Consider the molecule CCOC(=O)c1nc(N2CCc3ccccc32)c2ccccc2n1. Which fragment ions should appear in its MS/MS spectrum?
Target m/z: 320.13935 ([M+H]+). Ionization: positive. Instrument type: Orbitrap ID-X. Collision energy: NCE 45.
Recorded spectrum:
   Product m/z      rel. int.
      91.05385              2
     118.06470            100
     221.10727              2
     231.09158              5
     245.09472              9
     246.10246             55
     248.11809             51
     264.11312             58
     320.13956              4
